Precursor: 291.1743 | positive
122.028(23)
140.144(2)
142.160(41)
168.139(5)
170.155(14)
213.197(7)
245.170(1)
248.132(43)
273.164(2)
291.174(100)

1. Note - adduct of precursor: [M+H]+
2. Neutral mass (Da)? 290.1664
3. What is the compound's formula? C13H26N2O3S
4. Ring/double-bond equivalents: 2
5. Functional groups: amide; sulfonamide
6. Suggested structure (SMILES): CCCC1CCCN(C(=O)C(C)NS(C)(=O)=O)CC1
7. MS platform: Bruker timsTOF Pro 2
8. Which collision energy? 20 eV
9. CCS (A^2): 245.9
